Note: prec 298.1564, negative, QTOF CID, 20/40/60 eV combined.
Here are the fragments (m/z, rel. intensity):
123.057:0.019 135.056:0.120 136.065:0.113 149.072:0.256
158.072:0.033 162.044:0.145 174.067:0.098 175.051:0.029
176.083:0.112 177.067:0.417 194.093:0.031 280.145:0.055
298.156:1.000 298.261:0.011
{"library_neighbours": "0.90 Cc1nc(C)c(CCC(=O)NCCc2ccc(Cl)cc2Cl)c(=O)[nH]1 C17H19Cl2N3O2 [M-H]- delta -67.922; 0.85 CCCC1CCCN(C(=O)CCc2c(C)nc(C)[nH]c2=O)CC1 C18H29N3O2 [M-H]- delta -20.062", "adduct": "[M-H]-", "formula": "C17H21N3O2", "fragments": "177.067 C9H9N2O2-; 162.044 C8H6N2O2-; 149.072 C8H9N2O-; 136.065 C7H8N2O-; 135.056 C7H7N2O-", "smiles": "Cc1nc(C)c(CCC(=O)NCCc2ccccc2)c(=O)[nH]1"}
